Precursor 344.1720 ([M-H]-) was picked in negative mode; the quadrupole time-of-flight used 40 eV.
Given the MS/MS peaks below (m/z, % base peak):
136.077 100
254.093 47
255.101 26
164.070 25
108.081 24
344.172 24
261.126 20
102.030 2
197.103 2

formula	C17H23N5O3
smiles	COC1CC(c2nncn2C)N(C(=O)c2cc(O)nc(C(C)C)c2)C1
